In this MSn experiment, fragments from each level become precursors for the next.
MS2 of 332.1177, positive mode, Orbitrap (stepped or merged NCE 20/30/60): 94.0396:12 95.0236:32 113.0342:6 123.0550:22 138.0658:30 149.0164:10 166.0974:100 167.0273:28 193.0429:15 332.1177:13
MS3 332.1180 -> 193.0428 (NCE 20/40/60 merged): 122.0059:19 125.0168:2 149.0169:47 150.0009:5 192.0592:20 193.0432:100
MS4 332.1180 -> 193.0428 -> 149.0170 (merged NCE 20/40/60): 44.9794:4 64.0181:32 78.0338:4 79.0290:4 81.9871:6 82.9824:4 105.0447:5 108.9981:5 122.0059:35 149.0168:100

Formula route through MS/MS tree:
C15H18N5O2S+ -(C6H9N3O)-> C9H9N2OS+ -(C2H4O)-> C7H5N2S+
{"adduct": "[M+H]+", "formula": "C15H17N5O2S", "smiles": "CCn1nccc1C(=O)NCCn1c(C)nc2sccc2c1=O"}
